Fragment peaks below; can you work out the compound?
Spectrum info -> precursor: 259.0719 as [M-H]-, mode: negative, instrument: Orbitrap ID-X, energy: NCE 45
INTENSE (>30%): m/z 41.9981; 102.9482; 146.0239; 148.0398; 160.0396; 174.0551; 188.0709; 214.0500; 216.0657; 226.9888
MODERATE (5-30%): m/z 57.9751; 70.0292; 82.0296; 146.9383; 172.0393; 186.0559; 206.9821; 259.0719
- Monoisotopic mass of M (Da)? 260.0797
- What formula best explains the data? C13H12N2O4
- SMILES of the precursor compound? O=C1CCC(N2Cc3ccc(O)cc3C2=O)C(=O)N1
